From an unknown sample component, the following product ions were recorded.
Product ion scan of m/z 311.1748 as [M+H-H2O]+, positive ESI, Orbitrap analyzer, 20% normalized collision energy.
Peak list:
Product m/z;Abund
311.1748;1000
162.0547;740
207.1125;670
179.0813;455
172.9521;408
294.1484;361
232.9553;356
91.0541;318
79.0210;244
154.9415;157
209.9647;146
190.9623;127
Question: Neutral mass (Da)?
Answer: 328.1787
Question: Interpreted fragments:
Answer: 294.1484 C19H20NO2+, 207.1125 C11H15N2O2+, 179.0813 C9H11N2O2+, 162.0547 C9H8NO2+, 91.0541 C7H7+
Question: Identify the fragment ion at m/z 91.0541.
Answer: C7H7+
Question: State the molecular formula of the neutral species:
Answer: C19H24N2O3
Question: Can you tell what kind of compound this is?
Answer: Benzoic acids and derivatives
Question: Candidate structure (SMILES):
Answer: CC(CCc1ccccc1)NCC(O)c1ccc(O)c(C(N)=O)c1
Question: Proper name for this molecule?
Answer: labetalol
